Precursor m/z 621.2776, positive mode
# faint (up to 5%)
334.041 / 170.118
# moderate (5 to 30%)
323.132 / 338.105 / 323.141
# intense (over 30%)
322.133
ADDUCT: [2M+Na]+
FORMULA: C17H18FN3O
INSTRUMENT: Bruker timsTOF Pro 2
COLLISION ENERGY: 20/40/60 eV combined
CCS: 229.2
